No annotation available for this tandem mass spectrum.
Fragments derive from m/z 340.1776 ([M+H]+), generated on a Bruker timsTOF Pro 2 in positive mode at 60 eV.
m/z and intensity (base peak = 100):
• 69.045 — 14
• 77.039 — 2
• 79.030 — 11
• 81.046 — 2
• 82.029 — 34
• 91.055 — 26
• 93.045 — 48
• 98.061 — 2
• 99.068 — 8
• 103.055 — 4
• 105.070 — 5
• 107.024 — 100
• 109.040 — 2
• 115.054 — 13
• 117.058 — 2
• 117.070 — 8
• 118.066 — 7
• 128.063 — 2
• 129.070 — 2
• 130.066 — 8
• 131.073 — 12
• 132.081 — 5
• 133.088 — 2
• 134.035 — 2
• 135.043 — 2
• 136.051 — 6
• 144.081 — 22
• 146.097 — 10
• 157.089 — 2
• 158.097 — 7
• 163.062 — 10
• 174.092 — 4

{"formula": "C18H21N5O2", "smiles": "Cc1noc2ncnc(NCC3OCCN(C)C3c3ccccc3)c12"}
